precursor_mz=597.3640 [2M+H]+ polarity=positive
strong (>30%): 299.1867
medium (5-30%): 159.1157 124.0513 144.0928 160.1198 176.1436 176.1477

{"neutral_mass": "298.1794", "formula": "C17H22N4O", "precursor_ion": "C34H45N8O2+", "fragments": "299.1867 C17H23N4O+; 176.1436 C12H18N+; 159.1157 C12H15+; 144.0928 C11H12+; 124.0513 C5H6N3O+", "groups": "amide; benzene ring; pyrrolidine", "smiles": "Cc1n[nH]c(CC(=O)N2CCCC2c2cccc(C)c2C)n1", "instrument": "Bruker timsTOF Pro 2", "collision_energy": "stepped 20/40/60 eV", "ccs": "230.8"}
